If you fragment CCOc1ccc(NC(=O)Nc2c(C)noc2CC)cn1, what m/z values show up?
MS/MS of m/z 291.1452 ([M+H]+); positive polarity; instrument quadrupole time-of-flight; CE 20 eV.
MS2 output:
(100.0762 56); (110.0605 130); (111.0582 24); (127.0871 169); (137.0351 340); (165.0667 594); (207.0882 39); (235.1198 26); (263.1148 279); (291.1456 1000)
Collision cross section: 174.7
